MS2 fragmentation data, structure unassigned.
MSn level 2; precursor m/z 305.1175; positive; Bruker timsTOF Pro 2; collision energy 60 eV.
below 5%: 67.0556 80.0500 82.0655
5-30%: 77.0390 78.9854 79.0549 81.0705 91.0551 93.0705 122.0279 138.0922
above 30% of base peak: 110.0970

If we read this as [M+H]+, the neutral should be 305.1175 - 1.0073 = 304.1102 Da.
There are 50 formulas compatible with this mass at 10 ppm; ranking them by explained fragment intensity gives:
C11H18FN4O3P +0.6 ppm, 100%
C12H20N2O5S +3.1 ppm, 100%
C10H17FN6O2S -5.1 ppm, 100%
Tied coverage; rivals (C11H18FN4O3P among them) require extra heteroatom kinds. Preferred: C12H20N2O5S, +3.1 ppm, RDBE 4.
Can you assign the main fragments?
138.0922 C8H12NO+, loss of C4H9NO4S
122.0279 C3H8NO2S+, loss of C9H13NO3
110.0970 C7H12N+, loss of C5H9NO5S
93.0705 C7H9+, loss of C5H12N2O5S
81.0705 C6H9+, loss of C6H12N2O5S
79.0549 C6H7+, loss of C6H14N2O5S
78.9854 CH3O2S+, loss of C11H18N2O3
Final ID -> CN(CC(=O)N1CC2CCCC2(C(=O)O)C1)S(C)(=O)=O | C12H20N2O5S
